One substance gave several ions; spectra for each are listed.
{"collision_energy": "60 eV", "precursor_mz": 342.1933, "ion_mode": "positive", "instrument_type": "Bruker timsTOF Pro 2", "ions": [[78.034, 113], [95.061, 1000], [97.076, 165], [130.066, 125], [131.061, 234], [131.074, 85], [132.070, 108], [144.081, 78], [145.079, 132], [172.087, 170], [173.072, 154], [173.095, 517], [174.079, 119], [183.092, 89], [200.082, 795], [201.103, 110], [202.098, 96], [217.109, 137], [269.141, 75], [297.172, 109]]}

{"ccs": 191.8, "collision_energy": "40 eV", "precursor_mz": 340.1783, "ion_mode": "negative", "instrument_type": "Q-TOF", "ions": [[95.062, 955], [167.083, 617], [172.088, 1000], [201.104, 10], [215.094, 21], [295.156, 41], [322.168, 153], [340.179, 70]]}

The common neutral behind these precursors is 341.1860 from 342.1933 as [M+H]+; 341.1856 from 340.1783 as [M-H]-.
Molecular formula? C18H23N5O2
Fragment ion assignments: from the [M-H]- precursor, 322.168 C18H20N5O-, 295.156 C17H19N4O-, 172.088 C10H10N3-, 167.083 C8H11N2O2-, 95.062 C5H7N2-
Write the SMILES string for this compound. Cc1cc(C)n(-c2ccc(C(=O)NC3(C(N)=O)CCCCC3)cn2)n1
